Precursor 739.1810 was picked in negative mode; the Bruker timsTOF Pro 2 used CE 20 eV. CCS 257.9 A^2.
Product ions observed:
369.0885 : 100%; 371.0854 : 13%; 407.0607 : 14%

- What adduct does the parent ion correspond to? [2M-H]-
- Write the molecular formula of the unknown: C17H15ClN6O2
